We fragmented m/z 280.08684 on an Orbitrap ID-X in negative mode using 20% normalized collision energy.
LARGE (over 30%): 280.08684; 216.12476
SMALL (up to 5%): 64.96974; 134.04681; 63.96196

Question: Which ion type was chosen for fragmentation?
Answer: [M-H]-
Question: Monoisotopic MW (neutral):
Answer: 281.0946
Question: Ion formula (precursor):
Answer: C11H14N5O2S-
Question: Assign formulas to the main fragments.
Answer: 216.12476 C11H14N5-; 134.04681 C5H4N5-; 64.96974 HO2S-
Question: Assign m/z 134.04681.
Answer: C5H4N5-
Question: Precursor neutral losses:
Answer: O2S (sulfur dioxide) to 216.12476
Question: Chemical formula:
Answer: C11H15N5O2S
Question: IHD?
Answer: 7
Question: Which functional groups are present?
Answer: sulfone, pyrazole, pyrimidine
Question: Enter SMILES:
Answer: O=S1(=O)CCC(CNc2ncnc3[nH]ncc23)CC1
